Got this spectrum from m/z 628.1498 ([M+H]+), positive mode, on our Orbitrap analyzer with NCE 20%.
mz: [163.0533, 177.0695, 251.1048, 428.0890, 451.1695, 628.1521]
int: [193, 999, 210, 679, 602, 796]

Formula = C29H27F2N5O5S2
Fragments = 177.0695 C6H13N2O2S+, 163.0533 C5H11N2O2S+
Rdbe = 18
Smiles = c1cc2nccc(C#CCN3CCN(S(C)(=O)=O)CC3)c2cc1-c1cnc(OC)c(NS(=O)(=O)c2ccc(F)cc2F)c1
